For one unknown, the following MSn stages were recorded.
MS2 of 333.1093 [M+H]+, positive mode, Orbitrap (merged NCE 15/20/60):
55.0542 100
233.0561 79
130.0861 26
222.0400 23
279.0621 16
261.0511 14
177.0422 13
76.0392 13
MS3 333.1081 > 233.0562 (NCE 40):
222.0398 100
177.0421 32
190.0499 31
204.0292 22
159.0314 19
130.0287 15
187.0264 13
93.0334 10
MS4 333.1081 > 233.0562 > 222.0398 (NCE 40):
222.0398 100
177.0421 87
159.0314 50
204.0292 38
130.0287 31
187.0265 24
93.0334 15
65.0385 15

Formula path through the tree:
C16H17N2O6+ -(C5H8O2)-> C11H9N2O4+
Which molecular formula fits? C16H16N2O6
What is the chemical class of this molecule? Amino acids, peptides, and analogues
Output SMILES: O=C(O)CNC(=O)c1c(O)c2ccccc2n(OCC2CC2)c1=O
Identify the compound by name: Desidustat
